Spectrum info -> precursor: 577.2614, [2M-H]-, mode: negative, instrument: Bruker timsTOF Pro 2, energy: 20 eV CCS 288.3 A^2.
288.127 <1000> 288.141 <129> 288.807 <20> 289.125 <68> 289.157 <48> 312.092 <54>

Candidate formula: C14H16FN5O. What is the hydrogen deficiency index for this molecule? 9.
